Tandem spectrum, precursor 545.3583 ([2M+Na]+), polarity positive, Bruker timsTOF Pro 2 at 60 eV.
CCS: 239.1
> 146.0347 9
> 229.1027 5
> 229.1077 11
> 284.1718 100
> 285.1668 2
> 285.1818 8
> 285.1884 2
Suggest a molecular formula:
C15H23N3O
Structure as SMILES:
CCC1(CC)CCCN(C(=O)c2ccc(C)nn2)C1
Known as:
3-(3,3-diethylpiperidine-1-carbonyl)-6-methylpyridazine
